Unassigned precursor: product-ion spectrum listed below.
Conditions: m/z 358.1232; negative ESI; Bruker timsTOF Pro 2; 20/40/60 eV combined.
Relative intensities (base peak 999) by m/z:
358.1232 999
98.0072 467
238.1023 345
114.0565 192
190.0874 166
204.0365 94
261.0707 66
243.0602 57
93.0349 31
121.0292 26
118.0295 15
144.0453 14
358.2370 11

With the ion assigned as [M-H]-, the free molecule has mass 358.1232 + 1.0073 = 359.1305.
Only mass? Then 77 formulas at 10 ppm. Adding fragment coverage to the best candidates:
C18H21N3O3S +0.3 ppm, 100%
C11H21N9OS2 -1.6 ppm, 100%
C12H22N7O2PS +3.2 ppm, 100%
NOTE: C18H21N3O3S and C11H21N9OS2 tie on coverage -> reporting C18H21N3O3S (+0.3 ppm, RDBE 10)
Key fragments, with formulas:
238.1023 C11H16N3OS-, loss of C7H4O2
204.0365 C10H8N2OS-, loss of C8H12NO2
190.0874 C11H12NO2-, loss of C7H8N2OS
98.0072 C4H4NS-, loss of C14H16N2O3
93.0349 C6H5O-, loss of C12H15N3O2S
Fragments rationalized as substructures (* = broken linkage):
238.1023 *N1CCCC1C(=O)NC(C)c1nc(C)cs1
190.0874 *C1CCCN1C(=O)c1ccccc1O
98.0072 *c1nc(C)cs1
93.0349 *c1ccccc1O
The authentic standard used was 1-(2-hydroxybenzoyl)-N-[1-(4-methyl-1,3-thiazol-2-yl)ethyl]pyrrolidine-2-carboxamide, C18H21N3O3S, SMILES Cc1csc(C(C)NC(=O)C2CCCN2C(=O)c2ccccc2O)n1.
